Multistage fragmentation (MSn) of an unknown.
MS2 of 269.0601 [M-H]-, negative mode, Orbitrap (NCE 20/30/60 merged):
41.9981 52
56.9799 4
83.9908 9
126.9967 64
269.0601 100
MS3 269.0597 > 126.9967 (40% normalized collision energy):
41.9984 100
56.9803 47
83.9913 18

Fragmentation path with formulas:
C11H13N2O4S- -(C7H10O3)-> C4H3N2OS-
Which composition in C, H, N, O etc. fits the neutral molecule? C11H14N2O4S. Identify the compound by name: 4-{[(1,3-thiazol-4-yl)formamido]methyl}oxane-4-carboxylic acid. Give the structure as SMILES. O=C(NCC1(C(=O)O)CCOCC1)c1cscn1.
